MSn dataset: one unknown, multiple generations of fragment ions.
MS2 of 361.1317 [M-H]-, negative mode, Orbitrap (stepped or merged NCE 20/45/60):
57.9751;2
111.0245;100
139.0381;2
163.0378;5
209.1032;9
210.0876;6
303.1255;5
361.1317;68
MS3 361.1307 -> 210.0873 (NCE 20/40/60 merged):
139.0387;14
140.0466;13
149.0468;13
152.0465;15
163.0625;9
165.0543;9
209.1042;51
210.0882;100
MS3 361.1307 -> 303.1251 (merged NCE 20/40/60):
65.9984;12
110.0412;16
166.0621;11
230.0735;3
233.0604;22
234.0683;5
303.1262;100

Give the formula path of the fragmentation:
C17H18FN4O4- -(C2H2O2)-> C15H16FN4O2-
formula	C17H19FN4O4
smiles	Cn1ncc(NC(=O)COc2ccc(F)cc2)c(N2CCOCC2)c1=O
